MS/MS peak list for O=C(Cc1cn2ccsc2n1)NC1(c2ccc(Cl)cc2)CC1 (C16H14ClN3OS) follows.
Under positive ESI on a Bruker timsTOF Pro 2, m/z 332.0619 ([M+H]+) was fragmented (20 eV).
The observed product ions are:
S (over 30%): 137.0174 [C6H5N2S+], 165.0125 [C7H5N2OS+], 168.0582 [C9H11ClN+], 332.0625 [C16H15ClN3OS+]. M (5 to 30%): 151.0315 [C9H8Cl+], 164.0282 [C7H6N3S+], 314.0523 [C16H13ClN3S+]. W (up to 5%): 182.0389 [C7H8N3OS+], 287.0400.
Collision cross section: 181.7
